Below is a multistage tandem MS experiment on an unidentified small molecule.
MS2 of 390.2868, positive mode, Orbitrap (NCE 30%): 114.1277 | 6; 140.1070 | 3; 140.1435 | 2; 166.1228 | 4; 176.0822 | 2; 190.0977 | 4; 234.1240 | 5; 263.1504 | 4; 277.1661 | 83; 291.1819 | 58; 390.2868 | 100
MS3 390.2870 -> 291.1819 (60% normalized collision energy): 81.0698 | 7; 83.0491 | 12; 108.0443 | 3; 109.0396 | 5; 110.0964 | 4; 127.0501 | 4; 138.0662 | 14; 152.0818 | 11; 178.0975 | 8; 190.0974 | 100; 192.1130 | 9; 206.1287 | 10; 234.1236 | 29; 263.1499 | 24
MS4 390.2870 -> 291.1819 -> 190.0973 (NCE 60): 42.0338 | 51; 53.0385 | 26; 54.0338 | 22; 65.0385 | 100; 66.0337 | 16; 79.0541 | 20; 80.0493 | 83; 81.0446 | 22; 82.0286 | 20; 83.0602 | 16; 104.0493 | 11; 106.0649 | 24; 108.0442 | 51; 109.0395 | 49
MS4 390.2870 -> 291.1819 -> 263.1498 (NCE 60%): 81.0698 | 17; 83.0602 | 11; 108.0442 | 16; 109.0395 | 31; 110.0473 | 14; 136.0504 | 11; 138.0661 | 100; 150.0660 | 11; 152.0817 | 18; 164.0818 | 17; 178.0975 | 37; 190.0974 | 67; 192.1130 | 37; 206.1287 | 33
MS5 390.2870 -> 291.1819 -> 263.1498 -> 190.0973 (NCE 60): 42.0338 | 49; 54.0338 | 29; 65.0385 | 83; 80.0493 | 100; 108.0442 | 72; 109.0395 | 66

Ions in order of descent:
C21H36N5O2+ -(C6H13N)-> C15H23N4O2+ -(C5H11NO)-> C10H12N3O+
C21H36N5O2+ -(C6H13N)-> C15H23N4O2+ -(C2H4)-> C13H19N4O2+ -(C3H7NO)-> C10H12N3O+
Precursor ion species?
[M+H]+
Deduce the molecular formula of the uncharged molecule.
C21H35N5O2
Compound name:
2-[1-(2-METHOXYPYRIMIDIN-4-YL)PIPERIDIN-4-YL]-N-[3-(4-METHYLPIPERIDIN-1-YL)PROPYL]ACETAMIDE
Write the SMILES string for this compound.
COc1nccc(N2CCC(CC(=O)NCCCN3CCC(C)CC3)CC2)n1
